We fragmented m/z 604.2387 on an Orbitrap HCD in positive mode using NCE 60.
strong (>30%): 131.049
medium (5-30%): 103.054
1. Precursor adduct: [M+NH4]+
2. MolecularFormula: C30H34O12
3. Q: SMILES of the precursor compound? CC1OC(OCC2OC(OC(=O)C=Cc3ccccc3)C(O)C(O)C2O)C(OC(=O)C=Cc2ccccc2)C(O)C1O
